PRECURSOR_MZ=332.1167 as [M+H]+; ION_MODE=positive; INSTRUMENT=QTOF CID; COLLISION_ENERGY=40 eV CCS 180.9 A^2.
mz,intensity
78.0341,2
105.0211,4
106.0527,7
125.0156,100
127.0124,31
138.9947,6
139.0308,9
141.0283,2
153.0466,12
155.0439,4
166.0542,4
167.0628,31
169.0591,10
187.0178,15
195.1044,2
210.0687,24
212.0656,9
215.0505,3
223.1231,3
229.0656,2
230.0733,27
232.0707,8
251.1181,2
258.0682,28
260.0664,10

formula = C17H18ClN3O2
smiles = c1cc(Cl)cc(C(C)(C)CNC(=O)c2ccc(C(N)=O)nc2)c1
name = N5-[2-(3-chlorophenyl)-2-methylpropyl]pyridine-2,5-dicarboxamide
